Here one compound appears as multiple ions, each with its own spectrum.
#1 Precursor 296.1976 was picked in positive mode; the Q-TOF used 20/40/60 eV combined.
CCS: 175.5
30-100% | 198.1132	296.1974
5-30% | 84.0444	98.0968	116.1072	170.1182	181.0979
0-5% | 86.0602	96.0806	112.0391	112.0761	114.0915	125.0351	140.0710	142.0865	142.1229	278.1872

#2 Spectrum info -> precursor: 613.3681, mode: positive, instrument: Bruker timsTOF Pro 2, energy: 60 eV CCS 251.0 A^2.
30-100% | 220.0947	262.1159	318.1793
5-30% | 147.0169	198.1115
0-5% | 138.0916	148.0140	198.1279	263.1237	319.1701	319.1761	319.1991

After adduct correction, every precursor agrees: 295.1903 from 296.1976 as [M+H]+, 295.1894 from 613.3681 as [2M+Na]+.
Formula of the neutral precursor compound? C15H25N3O3
What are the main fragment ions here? from the [M+H]+ precursor, 181.0979 C9H13N2O2+, 170.1182 C9H16NO2+, 116.1072 C6H14NO+, 98.0968 C6H12N+, 84.0444 C4H6NO+
Compound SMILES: CC1CN(C(=O)CCc2nc(C(C)(C)C)no2)CC(C)O1
